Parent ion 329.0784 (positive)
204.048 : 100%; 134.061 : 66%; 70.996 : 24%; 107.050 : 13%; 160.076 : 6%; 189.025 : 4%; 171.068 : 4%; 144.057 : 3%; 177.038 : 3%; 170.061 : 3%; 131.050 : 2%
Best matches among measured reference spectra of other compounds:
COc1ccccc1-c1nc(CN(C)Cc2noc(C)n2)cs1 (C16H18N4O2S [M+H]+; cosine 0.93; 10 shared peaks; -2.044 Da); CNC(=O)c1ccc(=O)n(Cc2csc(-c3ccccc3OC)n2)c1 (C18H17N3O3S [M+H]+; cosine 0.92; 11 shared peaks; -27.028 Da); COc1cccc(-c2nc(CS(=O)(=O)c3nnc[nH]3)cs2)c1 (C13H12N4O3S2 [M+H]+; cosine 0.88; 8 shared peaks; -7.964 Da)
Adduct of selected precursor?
[M+H]+
Which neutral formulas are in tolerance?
C17H16N2OS2 (+2.2 ppm), C16H18ClFO2S (+3.4 ppm), C8H13F5N2O6 (+5.3 ppm), C17H10F6 (+7.5 ppm), C14H12N6O2S (-9.5 ppm); 91 CHNOPSFCl formulas within 10 ppm
Formula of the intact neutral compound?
C17H16N2OS2
Identify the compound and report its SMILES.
COc1ccccc1-c1nc(CSc2ccc(C)cn2)cs1
Instrument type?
Bruker timsTOF Pro 2
Which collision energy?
40 eV
CCS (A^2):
172.2
